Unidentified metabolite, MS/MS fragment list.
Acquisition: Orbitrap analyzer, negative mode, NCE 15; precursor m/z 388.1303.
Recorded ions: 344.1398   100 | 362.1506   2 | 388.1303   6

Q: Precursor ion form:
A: [M-H]-
Q: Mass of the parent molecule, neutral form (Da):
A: 389.1376
Q: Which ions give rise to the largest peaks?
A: 344.1398 C21H18N3O2-
Q: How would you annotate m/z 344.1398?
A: C21H18N3O2-
Q: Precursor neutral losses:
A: CO2 (carbon dioxide) to 344.1398
Q: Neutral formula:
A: C22H19N3O4
Q: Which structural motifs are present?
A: carboxylic acid; methoxy; benzene ring; pyridine; pyrazole
Q: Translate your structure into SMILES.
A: CCOc1ccc(-c2[nH]nc3nc(-c4cccc(OC)c4)cc(C(=O)O)c23)cc1
